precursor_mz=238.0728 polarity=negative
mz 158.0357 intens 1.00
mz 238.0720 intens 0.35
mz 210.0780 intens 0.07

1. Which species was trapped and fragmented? [M-H]-
2. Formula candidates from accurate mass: C12H9N5O (-2.6 ppm), C7H9F4N5 (+2.8 ppm), C10H14N3O2P (-9.6 ppm); 11 CHNOPSFCl formulas within 10 ppm
3. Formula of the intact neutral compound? C12H9N5O
4. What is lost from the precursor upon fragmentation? CO (carbon monoxide) to 210.0780
5. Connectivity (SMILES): C(=O)(Nc1nc2ccccc2[nH]1)c1ccncn1
6. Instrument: Bruker timsTOF Pro 2
7. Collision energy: 20/40/60 eV combined
8. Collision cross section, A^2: 161.9
